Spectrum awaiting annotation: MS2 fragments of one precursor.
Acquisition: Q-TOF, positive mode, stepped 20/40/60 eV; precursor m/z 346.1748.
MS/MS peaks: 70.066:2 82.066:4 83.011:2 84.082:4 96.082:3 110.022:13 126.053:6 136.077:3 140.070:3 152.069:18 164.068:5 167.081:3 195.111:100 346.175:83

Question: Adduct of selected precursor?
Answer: [M+H]+
Question: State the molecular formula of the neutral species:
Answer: C16H22F3N3O2
Question: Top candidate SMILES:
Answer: COc1cccc(NC(=O)CN2CCCN(CC(F)(F)F)CC2)c1
Question: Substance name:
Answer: N-(3-methoxyphenyl)-2-[4-(2,2,2-trifluoroethyl)-1,4-diazepan-1-yl]acetamide
